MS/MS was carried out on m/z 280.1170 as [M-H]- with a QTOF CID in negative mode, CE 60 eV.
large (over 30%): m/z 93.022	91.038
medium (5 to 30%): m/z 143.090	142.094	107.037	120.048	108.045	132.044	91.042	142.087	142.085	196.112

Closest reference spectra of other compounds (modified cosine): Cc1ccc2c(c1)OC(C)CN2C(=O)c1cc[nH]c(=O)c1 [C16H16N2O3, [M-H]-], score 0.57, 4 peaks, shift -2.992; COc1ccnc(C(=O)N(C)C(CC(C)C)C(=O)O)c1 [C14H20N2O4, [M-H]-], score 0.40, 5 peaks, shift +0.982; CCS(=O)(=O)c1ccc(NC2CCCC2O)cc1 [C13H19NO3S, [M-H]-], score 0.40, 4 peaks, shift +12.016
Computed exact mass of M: 281.1239
Formulas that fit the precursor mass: C12H18F3NO3 (+1.4 ppm), C8H17F2N7S (+3.0 ppm), C10H23N3O2S2 (+3.9 ppm), C12H21F2NO2S (-6.5 ppm), C12H24ClNO2S (+9.4 ppm); 16 CHNOPSFCl formulas within 10 ppm
Elemental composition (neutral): C12H18F3NO3
Which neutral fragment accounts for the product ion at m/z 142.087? C5H5F3O
Does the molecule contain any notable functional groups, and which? carboxylic acid; amide; piperidine; trifluoromethyl
Connectivity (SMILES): CC(CC(=O)N1CCCCC1CC(=O)O)C(F)(F)F
